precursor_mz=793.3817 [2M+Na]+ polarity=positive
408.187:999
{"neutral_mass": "385.1977", "formula": "C19H26F3N3O2", "instrument": "Bruker timsTOF Pro 2", "collision_energy": "stepped 20/40/60 eV"}
